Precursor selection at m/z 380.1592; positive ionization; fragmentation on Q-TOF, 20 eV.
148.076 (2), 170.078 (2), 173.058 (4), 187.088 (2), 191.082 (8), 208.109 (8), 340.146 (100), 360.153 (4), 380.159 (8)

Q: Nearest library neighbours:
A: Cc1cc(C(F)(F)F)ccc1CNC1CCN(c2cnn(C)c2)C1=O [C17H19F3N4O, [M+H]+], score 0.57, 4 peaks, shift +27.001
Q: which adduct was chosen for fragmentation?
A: [M+H]+
Q: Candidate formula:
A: C19H20F3N3O2
Q: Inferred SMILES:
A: CNC(=O)c1ccc(CNC(=O)NC(C)c2ccc(C(F)(F)F)cc2)cc1
Q: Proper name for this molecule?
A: N-methyl-4-[({[(1R)-1-[4-(trifluoromethyl)phenyl]ethyl]carbamoyl}amino)methyl]benzamide
